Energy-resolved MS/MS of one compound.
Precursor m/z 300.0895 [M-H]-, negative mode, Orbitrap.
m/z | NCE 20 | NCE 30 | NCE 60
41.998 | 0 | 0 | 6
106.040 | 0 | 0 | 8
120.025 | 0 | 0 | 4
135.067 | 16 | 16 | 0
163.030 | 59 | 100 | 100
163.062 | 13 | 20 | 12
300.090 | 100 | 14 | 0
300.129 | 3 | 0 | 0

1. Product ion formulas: 163.062 C7H7N4O-; 135.067 C6H7N4-
2. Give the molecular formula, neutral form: C14H12FN5O2
3. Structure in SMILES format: Cc1cc(-c2nnc(NC(=O)c3ccc(F)cc3)o2)n(C)n1
